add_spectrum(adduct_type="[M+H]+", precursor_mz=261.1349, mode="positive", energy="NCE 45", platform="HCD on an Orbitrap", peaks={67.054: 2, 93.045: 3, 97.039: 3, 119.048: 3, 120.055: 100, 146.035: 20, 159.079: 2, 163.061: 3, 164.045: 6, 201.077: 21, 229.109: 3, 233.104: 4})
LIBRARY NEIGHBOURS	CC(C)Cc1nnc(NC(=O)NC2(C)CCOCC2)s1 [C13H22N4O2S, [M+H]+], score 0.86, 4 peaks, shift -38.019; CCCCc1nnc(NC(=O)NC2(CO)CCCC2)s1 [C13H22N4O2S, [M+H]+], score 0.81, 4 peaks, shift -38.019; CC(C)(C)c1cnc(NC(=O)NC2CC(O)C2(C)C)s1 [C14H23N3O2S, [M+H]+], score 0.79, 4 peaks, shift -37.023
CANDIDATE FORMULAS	C13H16N4O2 (+1.1 ppm), C8H19F3N4S (-2.4 ppm), C13H24OS2 (+2.9 ppm); 6 CHNOPSFCl formulas within 5 ppm
FORMULA	C13H16N4O2
FRAGMENTS	233.104 C11H13N4O2+; 229.109 C12H13N4O+; 201.077 C10H9N4O+; 146.035 C7H4N3O+; 120.055 C6H6N3+
SMILES	c12cccnn1c(C(=O)NCC1(OC)CCC1)cn2
